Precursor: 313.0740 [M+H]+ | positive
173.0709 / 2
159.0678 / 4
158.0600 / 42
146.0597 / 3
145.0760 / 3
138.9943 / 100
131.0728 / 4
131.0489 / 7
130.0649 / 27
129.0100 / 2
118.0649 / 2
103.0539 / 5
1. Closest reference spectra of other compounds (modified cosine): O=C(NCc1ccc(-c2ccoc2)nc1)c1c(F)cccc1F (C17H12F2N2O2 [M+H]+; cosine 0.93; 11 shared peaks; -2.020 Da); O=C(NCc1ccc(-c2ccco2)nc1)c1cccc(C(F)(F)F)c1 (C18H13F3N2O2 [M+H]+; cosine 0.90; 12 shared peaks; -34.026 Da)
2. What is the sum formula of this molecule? C17H13ClN2O2
3. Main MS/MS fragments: 158.0600 C10H8NO+; 138.9943 C7H4ClO+; 131.0728 C9H9N+; 130.0649 C9H8N+
4. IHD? 12
5. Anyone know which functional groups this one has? amide; benzene ring; pyridine; furan; aryl chloride
6. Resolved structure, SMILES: O=C(NCc1ccc(-c2ccco2)nc1)c1ccccc1Cl
7. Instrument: Orbitrap ID-X
8. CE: NCE 60%
